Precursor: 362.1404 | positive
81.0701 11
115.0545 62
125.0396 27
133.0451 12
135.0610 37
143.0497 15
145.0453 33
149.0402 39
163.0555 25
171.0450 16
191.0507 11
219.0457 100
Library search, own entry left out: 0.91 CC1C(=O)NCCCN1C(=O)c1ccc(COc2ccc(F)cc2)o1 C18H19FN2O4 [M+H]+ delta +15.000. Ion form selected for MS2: [M+H]+. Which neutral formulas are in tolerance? C16H21F2NO6 (-1.6 ppm), C19H20FNO5 (+1.6 ppm), C17H22F3NO2S (+2.2 ppm), C22H19NO4 (+4.8 ppm), C9H24FN7O3S2 (-9.6 ppm); 83 CHNOPSFCl formulas within 10 ppm. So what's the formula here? C19H20FNO5. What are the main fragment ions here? 219.0457 C12H8FO3+; 191.0507 C11H8FO2+; 163.0555 C10H8FO+; 145.0453 C10H6F+; 143.0497 C10H7O+; 125.0396 C7H6FO+; 81.0701 C6H9+. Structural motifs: carboxylic acid, amide, benzene ring, furan, aryl fluoride. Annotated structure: C1CCCC1(CNC(=O)c1ccc(COc2ccc(F)cc2)o1)C(=O)O. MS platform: Bruker timsTOF Pro 2. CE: 60 eV. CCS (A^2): 186.5.
